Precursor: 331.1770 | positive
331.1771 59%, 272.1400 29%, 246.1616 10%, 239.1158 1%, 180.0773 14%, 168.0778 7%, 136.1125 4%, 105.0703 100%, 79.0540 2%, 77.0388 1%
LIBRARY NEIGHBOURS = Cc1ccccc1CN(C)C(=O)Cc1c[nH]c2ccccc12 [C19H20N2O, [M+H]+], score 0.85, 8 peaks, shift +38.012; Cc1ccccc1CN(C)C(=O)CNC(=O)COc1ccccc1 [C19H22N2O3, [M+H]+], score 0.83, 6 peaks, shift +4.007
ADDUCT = [M+H]+
FORMULA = C17H22N4O3
GROUPS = amide, methoxy, benzene ring, pyrazole
SMILES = COCCn1ccc(NC(=O)C(=O)N(C)Cc2cccc(C)c2)n1
INSTRUMENT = Bruker timsTOF Pro 2
COLLISION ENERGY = 20 eV
CCS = 183.9
